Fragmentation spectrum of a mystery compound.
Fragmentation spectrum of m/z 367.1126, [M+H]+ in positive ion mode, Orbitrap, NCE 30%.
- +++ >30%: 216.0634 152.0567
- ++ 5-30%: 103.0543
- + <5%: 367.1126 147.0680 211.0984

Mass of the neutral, [M+H]+ basis: 367.1126 - 1.0073 = 366.1053 Da
Formula: C15H13F3N6O2, +0.3 ppm, RDBE 11 (one of 65 candidates at 5 ppm).
What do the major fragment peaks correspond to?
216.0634 C10H9F3NO+, loss of C5H5N5O
152.0567 C5H6N5O+, loss of C10H8F3NO
103.0543 C8H7+, loss of C7H7F3N6O2
Putative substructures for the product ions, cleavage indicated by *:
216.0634 *Cc1ccc(CNC(=O)C(F)(F)F)cc1
152.0567 *Oc1nc(N)nc2nc[nH]c12
103.0543 *Cc1ccc(C*)cc1
The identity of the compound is Nc1nc(OCc2ccc(CNC(=O)C(F)(F)F)cc2)c2[nH]cnc2n1, formula C15H13F3N6O2.
